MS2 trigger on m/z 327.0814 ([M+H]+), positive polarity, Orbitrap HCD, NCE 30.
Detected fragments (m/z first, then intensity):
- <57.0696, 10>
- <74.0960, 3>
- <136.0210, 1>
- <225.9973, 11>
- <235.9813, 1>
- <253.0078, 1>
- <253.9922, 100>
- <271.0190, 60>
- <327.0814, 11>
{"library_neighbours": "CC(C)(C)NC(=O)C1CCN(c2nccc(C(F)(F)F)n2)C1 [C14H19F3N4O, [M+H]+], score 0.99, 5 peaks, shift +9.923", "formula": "C13H19BrN4O", "fragments": "271.0190 C9H12BrN4O+, 253.9922 C9H9BrN3O+, 225.9973 C8H9BrN3+", "smiles": "CC(C)(C)NC(=O)C1CCN(c2ncc(Br)cn2)C1"}
